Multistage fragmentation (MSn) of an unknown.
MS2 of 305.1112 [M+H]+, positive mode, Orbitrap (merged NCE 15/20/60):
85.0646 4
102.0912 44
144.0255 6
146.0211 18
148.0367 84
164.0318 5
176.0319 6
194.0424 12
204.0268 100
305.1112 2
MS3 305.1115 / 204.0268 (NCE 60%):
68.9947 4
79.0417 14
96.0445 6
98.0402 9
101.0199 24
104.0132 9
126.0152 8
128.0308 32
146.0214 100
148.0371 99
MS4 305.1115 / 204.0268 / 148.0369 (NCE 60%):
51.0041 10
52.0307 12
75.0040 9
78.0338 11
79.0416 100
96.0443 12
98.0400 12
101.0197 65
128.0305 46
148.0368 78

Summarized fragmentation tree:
C13H16F3N2O3+, minus C5H11NO gives C8H5F3NO2+, minus C2O2 gives C6H5F3N+
FORMULA	C13H15F3N2O3
SMILES	O=C(Cn1cccc(C(F)(F)F)c1=O)NCC1CCCO1
